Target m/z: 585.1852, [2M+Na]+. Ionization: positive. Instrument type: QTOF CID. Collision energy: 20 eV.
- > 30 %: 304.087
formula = C13H13F2N3O2
